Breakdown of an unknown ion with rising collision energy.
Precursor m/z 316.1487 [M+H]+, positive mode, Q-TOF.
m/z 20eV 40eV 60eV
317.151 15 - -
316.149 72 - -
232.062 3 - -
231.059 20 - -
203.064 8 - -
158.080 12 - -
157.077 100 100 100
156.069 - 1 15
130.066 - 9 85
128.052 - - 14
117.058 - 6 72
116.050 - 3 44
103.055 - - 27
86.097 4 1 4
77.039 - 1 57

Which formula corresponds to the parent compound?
C17H21N3OS
Structure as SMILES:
O=C(CSCc1ccn(-c2ccccc2)n1)N1CCCCC1
